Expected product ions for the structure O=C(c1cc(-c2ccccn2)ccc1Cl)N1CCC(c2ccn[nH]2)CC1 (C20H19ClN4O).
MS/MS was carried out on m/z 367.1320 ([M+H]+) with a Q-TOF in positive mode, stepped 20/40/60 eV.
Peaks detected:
(367.1326, 84)
(216.0219, 84)
(188.0270, 100)
(153.0582, 14)
